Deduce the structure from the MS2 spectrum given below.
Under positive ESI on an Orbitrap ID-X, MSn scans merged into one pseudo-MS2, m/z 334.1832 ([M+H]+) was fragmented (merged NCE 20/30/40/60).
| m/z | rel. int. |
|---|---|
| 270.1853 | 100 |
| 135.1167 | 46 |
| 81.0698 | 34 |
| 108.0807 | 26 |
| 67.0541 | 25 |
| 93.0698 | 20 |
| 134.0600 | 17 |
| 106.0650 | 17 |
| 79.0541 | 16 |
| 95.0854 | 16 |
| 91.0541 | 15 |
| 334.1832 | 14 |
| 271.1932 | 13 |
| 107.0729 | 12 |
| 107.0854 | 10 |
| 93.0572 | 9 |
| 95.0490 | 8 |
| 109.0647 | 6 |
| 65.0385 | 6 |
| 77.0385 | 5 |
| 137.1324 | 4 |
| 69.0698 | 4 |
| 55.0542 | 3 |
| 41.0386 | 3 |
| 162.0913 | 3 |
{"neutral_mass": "333.1763", "precursor_ion": "C19H28NO2S+", "fragments": "270.1853 C18H24NO+; 135.1167 C10H15+; 81.0698 C6H9+", "diagnostic_ions": "91.0541 = benzyl/tropylium", "formula": "C19H27NO2S", "rdbe": "7", "groups": "amide; benzene ring", "smiles": "C[S+]([O-])Cc1cccc(NC(=O)C2CCC3CCCCC3C2)c1", "name": "N-[3-(methanesulfinylmethyl)phenyl]-decahydronaphthalene-2-carboxamide"}
